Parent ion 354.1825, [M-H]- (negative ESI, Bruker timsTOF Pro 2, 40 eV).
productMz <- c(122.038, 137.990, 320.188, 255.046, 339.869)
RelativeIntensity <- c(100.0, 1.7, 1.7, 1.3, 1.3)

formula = C20H25N3O3
precursor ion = C20H24N3O3-
name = 3,5-dimethoxy-N-[5-methyl-6-(piperidin-1-yl)pyridin-3-yl]benzamide
smiles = COc1cc(OC)cc(C(=O)Nc2cnc(N3CCCCC3)c(C)c2)c1
